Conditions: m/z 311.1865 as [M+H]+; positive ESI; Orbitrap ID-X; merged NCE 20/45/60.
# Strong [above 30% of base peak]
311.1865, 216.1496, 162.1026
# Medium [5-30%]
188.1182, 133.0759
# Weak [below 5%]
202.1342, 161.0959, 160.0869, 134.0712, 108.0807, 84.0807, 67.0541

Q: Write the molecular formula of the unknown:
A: C18H22N4O
Q: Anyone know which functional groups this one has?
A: aniline nitrogen, pyridine, pyrrolidine, pyrimidine
Q: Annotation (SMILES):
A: c1ccnc(OCC2CCN(c3cc(C)nc(C4CC4)n3)C2)c1
